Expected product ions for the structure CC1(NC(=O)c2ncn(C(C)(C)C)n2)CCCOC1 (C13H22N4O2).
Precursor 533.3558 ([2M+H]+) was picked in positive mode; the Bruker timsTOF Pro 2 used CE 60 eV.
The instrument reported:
strong (>30%): 99.081 [C6H11O+] 113.046 [C3H5N4O+] 211.119 [C9H15N4O2+]
medium (5-30%): 96.018 [C3H2N3O+] 169.109 [C7H13N4O+]
CCS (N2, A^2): 236.4
